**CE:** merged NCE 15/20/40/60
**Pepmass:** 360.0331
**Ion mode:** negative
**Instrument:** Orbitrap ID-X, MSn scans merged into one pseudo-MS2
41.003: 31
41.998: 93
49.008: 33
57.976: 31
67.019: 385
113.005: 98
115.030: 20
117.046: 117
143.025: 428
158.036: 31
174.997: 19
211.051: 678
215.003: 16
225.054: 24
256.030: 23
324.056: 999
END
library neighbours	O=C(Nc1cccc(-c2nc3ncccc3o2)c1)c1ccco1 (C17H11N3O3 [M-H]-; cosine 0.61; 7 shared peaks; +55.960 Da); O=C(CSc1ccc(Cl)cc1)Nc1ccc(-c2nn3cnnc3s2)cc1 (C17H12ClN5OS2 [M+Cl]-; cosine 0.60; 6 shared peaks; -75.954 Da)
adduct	[M+Cl]-
formula	C15H11N5O2S
precursor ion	C15H11ClN5O2S-
neutral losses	ClH (hydrogen chloride) to 324.056
groups	amide, benzene ring, furan
smiles	Cc1nnc2sc(-c3ccc(NC(=O)c4ccco4)cc3)nn12
